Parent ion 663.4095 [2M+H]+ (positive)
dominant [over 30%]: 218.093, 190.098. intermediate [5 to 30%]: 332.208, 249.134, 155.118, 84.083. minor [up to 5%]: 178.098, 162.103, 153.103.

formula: C17H25N5O2
fragments: 249.134 C12H17N4O2+, 218.093 C11H12N3O2+, 190.098 C10H12N3O+, 155.118 C8H15N2O+, 84.083 C5H10N+
smiles: Cc1cc(C)c2c(OCC(=O)N(C)C3CCNCC3)nn(C)c2n1
instrument: Bruker timsTOF Pro 2
collision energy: 60 eV
ccs: 256.2
